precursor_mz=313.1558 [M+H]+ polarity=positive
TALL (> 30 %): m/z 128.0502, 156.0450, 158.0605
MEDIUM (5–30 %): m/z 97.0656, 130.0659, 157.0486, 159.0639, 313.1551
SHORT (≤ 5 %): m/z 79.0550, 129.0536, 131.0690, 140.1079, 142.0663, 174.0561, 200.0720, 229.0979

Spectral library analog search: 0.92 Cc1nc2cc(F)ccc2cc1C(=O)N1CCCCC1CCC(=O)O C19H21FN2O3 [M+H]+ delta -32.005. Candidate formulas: C16H25O4P (-1.7 ppm), C18H20N2O3 (+3.6 ppm), C12H22F2N2O5 (-3.7 ppm); 36 CHNOPSFCl formulas within 10 ppm. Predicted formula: C18H20N2O3. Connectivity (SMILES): O=C(c1cnc2ccccc2c1)N1CCOC2(CCCOC2)C1. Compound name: 4-(quinoline-3-carbonyl)-1,8-dioxa-4-azaspiro[5.5]undecane. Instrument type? Bruker timsTOF Pro 2. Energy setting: 40 eV. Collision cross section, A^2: 172.9.
